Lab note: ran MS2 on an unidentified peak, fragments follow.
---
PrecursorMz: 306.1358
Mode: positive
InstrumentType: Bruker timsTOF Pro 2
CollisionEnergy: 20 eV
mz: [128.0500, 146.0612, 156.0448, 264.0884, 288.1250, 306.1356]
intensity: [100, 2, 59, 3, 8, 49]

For [M+H]+ the neutral molecule weighs 306.1358 - 1.0073 = 305.1285.
Of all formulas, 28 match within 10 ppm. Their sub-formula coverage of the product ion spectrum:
C14H16FN5O2 -0.9 ppm, 93%
C17H15N5O +2.8 ppm, 99%
C16H20ClN3O -3.2 ppm, 93%
C17H15N5O (+2.8 ppm, RDBE 13) gives the best fit to the product ions.
Explaining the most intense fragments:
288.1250 C17H14N5+, loss of water (H2O)
156.0448 C10H6NO+, loss of C7H10N4
128.0500 C9H6N+, loss of C8H10N4O
Give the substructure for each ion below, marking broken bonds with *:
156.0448 *C(=O)c1ccc2ccccc2n1
128.0500 *c1ccc2ccccc2n1
Spectrum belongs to N-[4-cyano-1-(propan-2-yl)-1H-pyrazol-3-yl]quinoline-2-carboxamide (C17H15N5O); structure given as CC(C)n1cc(C#N)c(NC(=O)c2ccc3ccccc3n2)n1.
